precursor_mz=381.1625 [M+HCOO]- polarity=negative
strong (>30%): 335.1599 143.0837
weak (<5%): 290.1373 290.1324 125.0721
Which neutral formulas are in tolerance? C8H20F4N8O2 (-0.7 ppm), C13H25FN4O3S (+3.4 ppm), C11H22F2N8S (-3.9 ppm), C15H23F3N2O3 (-5.3 ppm); 40 CHNOPSFCl formulas within 10 ppm
Candidate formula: C15H23F3N2O3
Major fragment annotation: 335.1599 C15H22F3N2O3-, 290.1373 C14H19F3NO2-, 143.0837 C6H11N2O2-
Hydrogen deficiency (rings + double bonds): 4
Canonical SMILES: NC(=O)C1(O)CCCN(C(=O)CC2CCC(C(F)(F)F)CC2)C1
Instrument: Bruker timsTOF Pro 2
Energy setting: 20/40/60 eV combined
Collision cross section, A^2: 183.3
